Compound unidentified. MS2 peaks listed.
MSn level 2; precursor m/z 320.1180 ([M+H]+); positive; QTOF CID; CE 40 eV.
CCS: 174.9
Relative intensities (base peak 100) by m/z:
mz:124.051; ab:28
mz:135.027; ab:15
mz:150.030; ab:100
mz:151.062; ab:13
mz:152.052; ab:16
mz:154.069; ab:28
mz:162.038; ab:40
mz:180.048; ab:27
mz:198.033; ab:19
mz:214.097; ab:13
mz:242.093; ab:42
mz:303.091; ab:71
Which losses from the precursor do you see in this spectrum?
H3N (ammonia) to 303.091
Molecular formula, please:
C14H17N5O2S
Molecular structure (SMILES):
Cn1cc(C(N)=O)c(NC(=O)c2scnc2C2CCCC2)n1
